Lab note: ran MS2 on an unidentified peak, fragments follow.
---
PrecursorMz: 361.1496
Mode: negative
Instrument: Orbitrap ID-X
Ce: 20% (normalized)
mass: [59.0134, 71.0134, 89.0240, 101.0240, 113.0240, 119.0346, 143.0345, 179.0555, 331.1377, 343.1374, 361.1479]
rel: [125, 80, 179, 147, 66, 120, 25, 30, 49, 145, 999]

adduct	[M-H]-
formula	C16H26O9
smiles	CC1=C(COC2OC(CO)C(O)C(O)C2O)C(C(CO)C(=O)O)CC1
